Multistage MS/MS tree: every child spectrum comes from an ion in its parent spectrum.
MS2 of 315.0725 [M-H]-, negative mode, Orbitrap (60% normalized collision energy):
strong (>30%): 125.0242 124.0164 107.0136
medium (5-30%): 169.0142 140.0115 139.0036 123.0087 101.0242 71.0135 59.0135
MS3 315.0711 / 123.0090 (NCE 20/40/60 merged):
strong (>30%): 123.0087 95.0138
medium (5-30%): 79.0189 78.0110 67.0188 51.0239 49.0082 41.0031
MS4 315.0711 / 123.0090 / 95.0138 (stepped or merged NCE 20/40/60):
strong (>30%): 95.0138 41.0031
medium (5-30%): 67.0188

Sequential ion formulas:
C13H15O9-, minus C7H12O6 gives C6H3O3-, minus CO gives C5H3O2-
Q: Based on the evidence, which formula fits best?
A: C13H16O9
Q: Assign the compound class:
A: Benzenoids > Benzene and substituted derivatives > Benzoic acids and derivatives
Q: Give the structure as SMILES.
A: O=C(OC1COC(CO)C(O)C1O)c1cc(O)c(O)c(O)c1
Q: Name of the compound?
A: Ginnalin C
Q: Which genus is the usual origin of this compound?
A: Acer
